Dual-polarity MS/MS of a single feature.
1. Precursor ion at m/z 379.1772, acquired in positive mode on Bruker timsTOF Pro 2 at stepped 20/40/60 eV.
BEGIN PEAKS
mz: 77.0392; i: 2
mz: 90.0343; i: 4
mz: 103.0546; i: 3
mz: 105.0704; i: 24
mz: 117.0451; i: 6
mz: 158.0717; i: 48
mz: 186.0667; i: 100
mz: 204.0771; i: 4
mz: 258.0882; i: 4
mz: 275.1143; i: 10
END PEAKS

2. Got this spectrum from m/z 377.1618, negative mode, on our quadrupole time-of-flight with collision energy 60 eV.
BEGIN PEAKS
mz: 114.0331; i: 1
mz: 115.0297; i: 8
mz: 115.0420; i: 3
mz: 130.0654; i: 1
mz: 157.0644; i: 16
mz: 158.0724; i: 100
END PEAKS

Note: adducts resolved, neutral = 378.1699 from 379.1772 as [M+H]+, 378.1691 from 377.1618 as [M-H]-.
1. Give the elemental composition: C21H22N4O3
2. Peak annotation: from the [M-H]- precursor, 158.0724 C9H8N3-; 157.0644 C11H9O-
3. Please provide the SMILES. Cc1nc(-c2cccc(C(=O)OC(C)C(=O)NC(C)c3ccccc3)c2)n[nH]1
